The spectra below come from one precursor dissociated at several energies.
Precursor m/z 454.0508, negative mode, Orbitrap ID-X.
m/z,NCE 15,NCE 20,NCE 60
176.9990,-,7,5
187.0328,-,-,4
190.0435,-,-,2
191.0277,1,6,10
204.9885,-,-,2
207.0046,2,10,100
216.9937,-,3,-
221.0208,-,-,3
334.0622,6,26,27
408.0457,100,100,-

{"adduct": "[M+HCOO]-", "fragments": "408.0457 C18H13F3N3OS2-", "formula": "C18H14F3N3OS2", "smiles": "c12c(SCC(=O)Nc3cccc(C(F)(F)F)c3)ncnc1sc1c2CCC1"}
